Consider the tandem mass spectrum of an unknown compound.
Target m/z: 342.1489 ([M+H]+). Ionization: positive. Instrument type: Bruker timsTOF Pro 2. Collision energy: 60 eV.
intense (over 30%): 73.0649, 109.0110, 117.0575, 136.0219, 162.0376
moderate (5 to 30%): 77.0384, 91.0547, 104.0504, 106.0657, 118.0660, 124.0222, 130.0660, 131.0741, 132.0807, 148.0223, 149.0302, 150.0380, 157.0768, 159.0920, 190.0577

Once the [M+H]+ adduct is accounted for, M = 342.1489 - 1.0073 = 341.1416 Da.
Note: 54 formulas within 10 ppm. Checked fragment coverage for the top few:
C13H17F2N7O2 +1.3 ppm, 91%
C15H23N3O4S +2.0 ppm, 100%
C13H20FN7OS -5.2 ppm, 100%
C17H21F2NO4 -6.6 ppm, 86%
Tied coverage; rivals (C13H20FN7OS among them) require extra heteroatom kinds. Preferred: C15H23N3O4S, +2.0 ppm, RDBE 6.
Top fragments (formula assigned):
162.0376 C9H8NS+, loss of C6H16N2O4
150.0380 C8H8NS+, loss of C7H16N2O4
148.0223 C8H6NS+, loss of C7H18N2O4
136.0219 C7H6NS+, loss of C8H18N2O4
117.0575 C8H7N+, loss of C7H17N2O4S
104.0504 C7H6N+, loss of C8H18N2O4S
73.0649 C4H9O+, loss of C11H15N3O3S
The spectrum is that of 2-[4-(2-methoxybutanoyl)piperazin-1-yl]benzene-1-sulfonamide, C15H23N3O4S, SMILES CCC(OC)C(=O)N1CCN(c2ccccc2S(N)(=O)=O)CC1.
